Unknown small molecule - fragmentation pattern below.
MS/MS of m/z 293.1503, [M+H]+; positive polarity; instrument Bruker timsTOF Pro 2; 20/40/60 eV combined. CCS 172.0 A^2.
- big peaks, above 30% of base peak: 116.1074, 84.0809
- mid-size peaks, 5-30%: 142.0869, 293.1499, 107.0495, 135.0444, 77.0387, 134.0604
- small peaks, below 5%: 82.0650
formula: C15H20N2O4
smiles: COCC1CCN(C(=O)NCc2ccc(C(=O)O)cc2)C1
name: 4-({[3-(methoxymethyl)pyrrolidine-1-carbonyl]amino}methyl)benzoic acid
